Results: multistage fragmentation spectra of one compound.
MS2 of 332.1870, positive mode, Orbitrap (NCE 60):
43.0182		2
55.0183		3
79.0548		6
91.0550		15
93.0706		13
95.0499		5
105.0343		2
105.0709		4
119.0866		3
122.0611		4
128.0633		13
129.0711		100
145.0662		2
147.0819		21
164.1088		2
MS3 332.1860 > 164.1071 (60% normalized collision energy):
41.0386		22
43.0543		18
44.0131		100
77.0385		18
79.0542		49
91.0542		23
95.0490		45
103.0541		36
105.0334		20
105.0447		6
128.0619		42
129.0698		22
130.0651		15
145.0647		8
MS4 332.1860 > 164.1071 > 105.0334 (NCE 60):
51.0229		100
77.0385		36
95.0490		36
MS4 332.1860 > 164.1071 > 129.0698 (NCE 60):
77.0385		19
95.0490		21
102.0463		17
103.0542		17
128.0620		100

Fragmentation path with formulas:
C19H26NO4+ -(C9H12O3)-> C10H14NO+ -(C3H9N)-> C7H5O+
C19H26NO4+ -(C9H12O3)-> C10H14NO+ -(H5NO)-> C10H9+
{"adduct": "[M+H]+", "formula": "C19H25NO4", "smiles": "c1cccc(C(=O)NC2CCOC3(C2)CC(C(=O)O)C3)c1C(C)C"}
